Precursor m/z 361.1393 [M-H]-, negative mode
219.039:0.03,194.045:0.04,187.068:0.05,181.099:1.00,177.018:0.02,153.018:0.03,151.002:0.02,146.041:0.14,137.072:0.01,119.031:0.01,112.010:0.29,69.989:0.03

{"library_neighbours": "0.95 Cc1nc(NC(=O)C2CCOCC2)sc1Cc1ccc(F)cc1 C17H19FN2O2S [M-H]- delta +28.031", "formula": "C19H23FN2O2S", "precursor_ion": "C19H22FN2O2S-", "fragments": "194.045 C10H9FNS-, 112.010 C4H4N2S-", "smiles": "c1(C)nc(NC(=O)C2CC(C)OC(C)C2)sc1Cc1ccc(F)cc1", "instrument": "Bruker timsTOF Pro 2", "collision_energy": "60 eV", "ccs": "200.2"}
